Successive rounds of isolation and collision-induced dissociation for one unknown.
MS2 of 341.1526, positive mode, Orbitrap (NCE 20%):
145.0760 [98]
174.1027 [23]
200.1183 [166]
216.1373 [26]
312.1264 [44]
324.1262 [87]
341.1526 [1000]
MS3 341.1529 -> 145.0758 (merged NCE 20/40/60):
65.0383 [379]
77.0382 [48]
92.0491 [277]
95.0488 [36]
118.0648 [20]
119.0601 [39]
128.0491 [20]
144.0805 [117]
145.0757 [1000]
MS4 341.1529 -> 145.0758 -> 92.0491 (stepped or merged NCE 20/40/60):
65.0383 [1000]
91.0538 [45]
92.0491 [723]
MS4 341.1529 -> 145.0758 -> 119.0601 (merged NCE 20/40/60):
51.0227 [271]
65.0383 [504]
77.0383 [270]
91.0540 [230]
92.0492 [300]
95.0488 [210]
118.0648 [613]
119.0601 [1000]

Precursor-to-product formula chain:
C19H22ClN4+ -(C10H13ClN2)-> C9H9N2+ -(C3H3N)-> C6H6N+
C19H22ClN4+ -(C10H13ClN2)-> C9H9N2+ -(C2H2)-> C7H7N2+
adduct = [M+H]+
formula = C19H21ClN4
name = Liproxstatin-1
smiles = Clc1cccc(CN=C2Nc3ccccc3NC23CCNCC3)c1
